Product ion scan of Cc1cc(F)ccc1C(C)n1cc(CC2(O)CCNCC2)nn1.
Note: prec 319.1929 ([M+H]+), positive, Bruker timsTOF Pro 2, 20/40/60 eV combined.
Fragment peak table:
Product m/z:
91.055, 115.055, 117.071, 136.088, 137.077, 165.114, 183.125, 301.183
int:
0.15, 0.28, 0.18, 0.29, 1.00, 0.46, 0.20, 0.19
